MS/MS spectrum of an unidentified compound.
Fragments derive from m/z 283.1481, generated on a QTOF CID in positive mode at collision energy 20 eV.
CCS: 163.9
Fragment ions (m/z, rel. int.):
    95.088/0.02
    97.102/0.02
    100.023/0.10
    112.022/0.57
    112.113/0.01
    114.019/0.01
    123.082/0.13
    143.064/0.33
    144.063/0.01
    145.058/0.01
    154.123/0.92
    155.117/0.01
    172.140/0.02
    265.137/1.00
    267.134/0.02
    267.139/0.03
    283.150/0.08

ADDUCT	[M+H]+
FORMULA	C14H22N2O2S
GROUPS	amide, alcohol, thiazole
SMILES	CN(CCc1nccs1)C(=O)CC1(O)CCCCC1
